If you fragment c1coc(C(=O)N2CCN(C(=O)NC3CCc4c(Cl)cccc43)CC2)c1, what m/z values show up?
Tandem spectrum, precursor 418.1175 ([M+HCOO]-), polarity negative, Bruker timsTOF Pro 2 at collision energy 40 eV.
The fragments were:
179.083(1000) <C9H11N2O2->, 111.056(239) <C5H7N2O->, 164.026(109) <C9H7ClN->, 67.017(54) <C4H3O->
CCS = 275.7
